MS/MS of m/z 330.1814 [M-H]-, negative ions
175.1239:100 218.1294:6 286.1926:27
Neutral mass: 331.1896
Molecular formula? C18H25N3O3
Exercise: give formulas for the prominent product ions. 286.1926 C17H24N3O-, 218.1294 C12H16N3O-, 175.1239 C11H15N2-
Detected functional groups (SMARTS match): carboxylic acid, amide, pyridine, piperidine, pyrrolidine
Proposed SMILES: CC1CCCCN1c1cc(C(=O)N2CCC(C)(C(=O)O)C2)ccn1
Instrument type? Bruker timsTOF Pro 2
Collision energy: 40 eV
Collision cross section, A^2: 204.1
